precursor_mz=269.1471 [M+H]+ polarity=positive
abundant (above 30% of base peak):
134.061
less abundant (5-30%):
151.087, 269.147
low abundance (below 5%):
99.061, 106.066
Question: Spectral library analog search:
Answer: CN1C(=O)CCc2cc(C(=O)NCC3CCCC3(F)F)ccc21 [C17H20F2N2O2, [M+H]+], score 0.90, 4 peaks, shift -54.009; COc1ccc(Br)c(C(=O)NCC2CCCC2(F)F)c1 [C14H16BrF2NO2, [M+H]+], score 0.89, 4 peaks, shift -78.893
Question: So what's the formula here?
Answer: C14H18F2N2O
Question: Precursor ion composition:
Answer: C14H19F2N2O+
Question: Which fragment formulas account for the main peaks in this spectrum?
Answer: 151.087 C8H11N2O+, 134.061 C8H8NO+
Question: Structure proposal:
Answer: CC(NCc1cccc(C(N)=O)c1)C1CC(F)(F)C1
Question: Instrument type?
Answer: Bruker timsTOF Pro 2
Question: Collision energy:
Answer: 20 eV
